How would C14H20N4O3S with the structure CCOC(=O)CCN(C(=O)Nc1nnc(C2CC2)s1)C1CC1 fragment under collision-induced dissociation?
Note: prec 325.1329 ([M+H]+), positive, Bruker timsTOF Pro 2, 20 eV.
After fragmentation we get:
S, over 30%: m/z 158.118 [C8H16NO2+],168.023 [C6H6N3OS+]
M, 5 to 30%: m/z 112.076 [C6H10NO+],142.087 [C7H12NO2+]
W, up to 5%: m/z 70.065 [C4H8N+],170.019
Ion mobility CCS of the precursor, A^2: 177.4
